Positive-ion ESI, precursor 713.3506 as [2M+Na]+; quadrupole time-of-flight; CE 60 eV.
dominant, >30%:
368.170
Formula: C17H23N5O3
Fragments: 368.170 C17H23N5NaO3+
